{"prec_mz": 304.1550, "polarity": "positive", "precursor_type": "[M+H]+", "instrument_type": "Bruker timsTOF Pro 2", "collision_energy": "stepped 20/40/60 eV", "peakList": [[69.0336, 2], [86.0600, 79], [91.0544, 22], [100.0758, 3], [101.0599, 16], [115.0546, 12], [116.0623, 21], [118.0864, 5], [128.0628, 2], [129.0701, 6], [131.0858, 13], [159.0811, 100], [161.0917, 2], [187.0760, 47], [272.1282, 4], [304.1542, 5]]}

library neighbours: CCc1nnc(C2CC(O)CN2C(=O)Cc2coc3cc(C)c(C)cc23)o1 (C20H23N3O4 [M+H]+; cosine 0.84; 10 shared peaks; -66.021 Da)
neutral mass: 303.1471
candidate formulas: C10H18F5N5 (-1.7 ppm), C17H21NO4 (+2.2 ppm), C12H22ClN5O2 (+5.0 ppm), C7H23Cl2N9 (+7.8 ppm), C12H19F2N5O2 (-9.8 ppm); 23 CHNOPSFCl formulas within 10 ppm
formula: C17H21NO4
groups: ester, amide, methoxy, benzene ring, furan
smiles: COC(=O)CCCNC(=O)Cc1coc2c(C)c(C)ccc12
